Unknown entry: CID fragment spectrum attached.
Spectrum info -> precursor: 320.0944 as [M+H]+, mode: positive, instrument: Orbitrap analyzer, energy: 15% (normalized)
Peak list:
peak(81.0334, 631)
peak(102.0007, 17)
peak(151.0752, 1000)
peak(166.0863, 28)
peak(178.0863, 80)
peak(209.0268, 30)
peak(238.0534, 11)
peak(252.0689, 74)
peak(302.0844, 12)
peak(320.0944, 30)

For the [M+H]+ case the neutral comes to 320.0944 - 1.0073 = 319.0871 Da.
Accurate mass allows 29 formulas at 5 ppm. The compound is C16H17NO4S (-2.2 ppm, 9 rings plus double bonds).
The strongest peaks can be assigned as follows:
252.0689 C12H14NO3S+, loss of C4H4O
209.0268 C10H9O3S+, loss of C6H9NO
178.0863 C10H12NO2+, loss of C6H6O2S
151.0752 C9H11O2+, loss of C7H7NO2S
81.0334 C5H5O+, loss of C11H13NO3S
Final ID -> COc1ccc(OC)c(C2SCC(=O)N2Cc2ccco2)c1 | C16H17NO4S
